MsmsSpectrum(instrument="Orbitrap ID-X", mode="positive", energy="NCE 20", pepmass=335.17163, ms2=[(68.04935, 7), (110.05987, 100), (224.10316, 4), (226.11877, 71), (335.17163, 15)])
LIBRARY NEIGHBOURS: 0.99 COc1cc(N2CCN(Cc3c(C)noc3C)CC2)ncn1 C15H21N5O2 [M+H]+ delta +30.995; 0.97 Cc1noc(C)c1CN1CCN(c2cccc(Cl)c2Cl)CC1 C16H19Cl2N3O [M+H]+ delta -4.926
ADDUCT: [M+H]+
FORMULA: C16H22N4O4
FRAGMENTS: 226.11877 C10H16N3O3+; 224.10316 C10H14N3O3+; 110.05987 C6H8NO+; 68.04935 C4H6N+
SMILES: Cc1noc(C)c1CN1CCN(C(=O)CN2C(=O)CCC2=O)CC1
